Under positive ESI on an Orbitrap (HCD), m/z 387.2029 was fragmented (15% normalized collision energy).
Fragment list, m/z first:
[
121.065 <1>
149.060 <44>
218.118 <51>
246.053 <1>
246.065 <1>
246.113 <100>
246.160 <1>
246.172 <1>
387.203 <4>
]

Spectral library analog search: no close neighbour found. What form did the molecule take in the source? [M+H]+. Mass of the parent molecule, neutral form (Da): 386.1954. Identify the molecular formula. C20H26N4O4. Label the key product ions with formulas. 246.113 C14H16NO3+; 218.118 C13H16NO2+; 149.060 C9H9O2+. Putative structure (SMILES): C1CC(C(=O)Nc2cnn(CCOC)c2)N(C(=O)c2ccccc2OCC)C1.
